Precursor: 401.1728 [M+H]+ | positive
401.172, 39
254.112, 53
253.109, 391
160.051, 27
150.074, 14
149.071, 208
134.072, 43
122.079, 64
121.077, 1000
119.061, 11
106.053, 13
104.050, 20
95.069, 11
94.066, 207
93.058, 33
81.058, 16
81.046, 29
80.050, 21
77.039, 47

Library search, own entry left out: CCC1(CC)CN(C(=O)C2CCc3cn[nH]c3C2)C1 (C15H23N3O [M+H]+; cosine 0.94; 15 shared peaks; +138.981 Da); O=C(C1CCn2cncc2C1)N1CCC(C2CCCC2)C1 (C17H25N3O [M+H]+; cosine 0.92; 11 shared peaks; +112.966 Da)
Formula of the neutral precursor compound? C22H20N6O2
Diagnostic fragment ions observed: 77.039 = phenyl
Elucidated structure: O=C(Nc1ccccc1)Nc1ccc(-c2noc(C3CCc4cn[nH]c4C3)n2)cc1
Compound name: 3-phenyl-1-{4-[5-(4,5,6,7-tetrahydro-1H-indazol-6-yl)-1,2,4-oxadiazol-3-yl]phenyl}urea
Instrument: Bruker timsTOF Pro 2
CE: stepped 20/40/60 eV
CCS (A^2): 199.0
